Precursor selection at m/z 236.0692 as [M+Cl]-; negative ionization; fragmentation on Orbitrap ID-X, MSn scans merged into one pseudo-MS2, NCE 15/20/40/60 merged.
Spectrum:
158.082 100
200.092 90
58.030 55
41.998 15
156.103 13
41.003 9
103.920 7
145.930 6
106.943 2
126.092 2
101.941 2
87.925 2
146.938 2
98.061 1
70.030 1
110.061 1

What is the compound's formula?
C9H15NO4
Connectivity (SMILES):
C(C)(=O)NC(C(=O)O)C1CCOCC1
